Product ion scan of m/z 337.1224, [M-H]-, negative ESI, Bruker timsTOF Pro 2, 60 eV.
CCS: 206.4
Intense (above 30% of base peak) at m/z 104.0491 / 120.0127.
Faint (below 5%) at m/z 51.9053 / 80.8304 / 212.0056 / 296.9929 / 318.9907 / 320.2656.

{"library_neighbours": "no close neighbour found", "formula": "C16H22N2O4S", "smiles": "C=CCNS(=O)(=O)Cc1ccc(NC(=O)C2CCOCC2)cc1"}
